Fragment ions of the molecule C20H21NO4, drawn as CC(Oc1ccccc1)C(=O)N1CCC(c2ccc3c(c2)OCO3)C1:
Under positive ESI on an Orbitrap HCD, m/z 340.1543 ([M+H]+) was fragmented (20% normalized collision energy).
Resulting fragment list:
340.154 100 C20H22NO4+
247.120 25 C14H17NO3+
246.113 10 C14H16NO3+
218.118 22 C13H16NO2+
192.102 22 C11H14NO2+
190.086 3 C11H12NO2+
175.075 20 C11H11O2+
121.065 17 C8H9O+
117.070 3 C9H9+
70.065 7 C4H8N+
